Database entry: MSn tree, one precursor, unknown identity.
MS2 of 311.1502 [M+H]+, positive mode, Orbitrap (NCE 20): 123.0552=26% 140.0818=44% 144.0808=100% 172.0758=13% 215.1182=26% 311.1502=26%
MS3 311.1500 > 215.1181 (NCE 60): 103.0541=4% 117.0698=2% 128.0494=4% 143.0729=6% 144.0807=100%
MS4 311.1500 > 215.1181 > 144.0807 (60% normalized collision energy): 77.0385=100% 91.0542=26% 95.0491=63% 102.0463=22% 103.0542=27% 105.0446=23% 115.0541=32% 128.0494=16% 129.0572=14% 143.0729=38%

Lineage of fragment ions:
C17H19N4O2+ -(C4H4N2O)-> C13H15N2O+ -(C3H5NO)-> C10H10N+
Question: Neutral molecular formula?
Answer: C17H18N4O2
Question: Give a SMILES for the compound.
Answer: Cn1cc(CC(=O)NCCn2ncccc2=O)c2ccccc21
